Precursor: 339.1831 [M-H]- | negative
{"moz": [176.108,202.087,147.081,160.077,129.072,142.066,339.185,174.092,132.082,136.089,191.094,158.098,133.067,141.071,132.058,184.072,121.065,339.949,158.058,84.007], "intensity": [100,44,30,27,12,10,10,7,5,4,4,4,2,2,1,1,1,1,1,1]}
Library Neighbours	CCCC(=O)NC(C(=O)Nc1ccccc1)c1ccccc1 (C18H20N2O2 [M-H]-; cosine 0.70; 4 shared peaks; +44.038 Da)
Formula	C19H24N4O2
Smiles	Cn1cc(NC(=O)NCC2(c3ccccc3)CC(O)C2)c(C2CC2)n1
Instrument	Bruker timsTOF Pro 2
Collision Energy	20 eV
Ccs	191.2
